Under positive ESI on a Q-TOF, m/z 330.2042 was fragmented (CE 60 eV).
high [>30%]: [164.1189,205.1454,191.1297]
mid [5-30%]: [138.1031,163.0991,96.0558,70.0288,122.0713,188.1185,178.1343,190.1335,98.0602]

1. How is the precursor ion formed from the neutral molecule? [M+H]+
2. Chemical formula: C16H23N7O
3. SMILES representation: CC1c2nnc(C3CCCC3)n2CCN1C(=O)CCn1ccnn1
